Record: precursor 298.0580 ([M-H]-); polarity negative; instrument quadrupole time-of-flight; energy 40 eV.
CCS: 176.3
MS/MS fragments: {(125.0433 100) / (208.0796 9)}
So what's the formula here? C13H17NO3S2. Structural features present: carboxylic acid, amide, thioether, thiophene. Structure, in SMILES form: CCc1cc(C(=O)NC2(C(=O)O)CCSC2)sc1C.
